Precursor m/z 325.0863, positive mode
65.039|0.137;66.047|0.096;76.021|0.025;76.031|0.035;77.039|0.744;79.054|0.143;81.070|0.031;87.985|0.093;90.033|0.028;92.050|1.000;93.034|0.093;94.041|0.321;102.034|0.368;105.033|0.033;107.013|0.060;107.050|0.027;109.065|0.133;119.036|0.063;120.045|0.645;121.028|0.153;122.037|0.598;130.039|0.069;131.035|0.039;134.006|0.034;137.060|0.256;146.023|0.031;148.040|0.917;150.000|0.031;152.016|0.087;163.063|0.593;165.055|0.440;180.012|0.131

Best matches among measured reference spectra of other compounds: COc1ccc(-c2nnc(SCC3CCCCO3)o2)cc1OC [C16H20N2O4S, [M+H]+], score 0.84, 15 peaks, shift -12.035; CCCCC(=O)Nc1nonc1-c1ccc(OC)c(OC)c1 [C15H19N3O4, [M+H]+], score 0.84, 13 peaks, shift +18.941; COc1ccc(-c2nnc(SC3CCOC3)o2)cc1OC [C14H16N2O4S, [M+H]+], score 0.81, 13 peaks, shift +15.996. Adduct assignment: [M+H]+. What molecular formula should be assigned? C14H16N2O5S. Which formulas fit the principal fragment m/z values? 137.060 C8H9O2+; 122.037 C7H6O2+; 121.028 C7H5O2+; 109.065 C7H9O+; 94.041 C6H6O+; 93.034 C6H5O+; 79.054 C6H7+; 77.039 C6H5+. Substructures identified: methoxy; thioether; benzene ring. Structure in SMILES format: COc1ccc(-c2nnc(SCC3COCO3)o2)cc1OC. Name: 2-(3,4-dimethoxyphenyl)-5-{[(1,3-dioxolan-4-yl)methyl]sulfanyl}-1,3,4-oxadiazole. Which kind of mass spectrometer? Bruker timsTOF Pro 2. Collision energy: 60 eV. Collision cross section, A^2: 176.4.
